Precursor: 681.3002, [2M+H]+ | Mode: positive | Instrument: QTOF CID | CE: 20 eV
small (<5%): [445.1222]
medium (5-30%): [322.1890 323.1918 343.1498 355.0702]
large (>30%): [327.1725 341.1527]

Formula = C16H24N2O4S
Fragments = 341.1527 C16H25N2O4S+
Rdbe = 6
